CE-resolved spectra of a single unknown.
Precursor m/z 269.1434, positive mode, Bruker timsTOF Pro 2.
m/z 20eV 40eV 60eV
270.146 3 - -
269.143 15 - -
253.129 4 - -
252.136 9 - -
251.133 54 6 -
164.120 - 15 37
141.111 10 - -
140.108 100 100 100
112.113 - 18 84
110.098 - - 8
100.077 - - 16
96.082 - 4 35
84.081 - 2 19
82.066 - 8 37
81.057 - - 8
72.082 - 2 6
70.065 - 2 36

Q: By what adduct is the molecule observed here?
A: [M+H]+
Q: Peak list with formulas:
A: 251.133 C12H19N4S+, 140.108 C8H14NO+, 112.113 C7H14N+, 100.077 C5H10NO+, 96.082 C6H10N+, 84.081 C5H10N+, 82.066 C5H8N+, 70.065 C4H8N+
Q: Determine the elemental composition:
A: C12H20N4OS
Q: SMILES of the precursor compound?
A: CCc1nsc(NCC(C)N2CCCCC2=O)n1
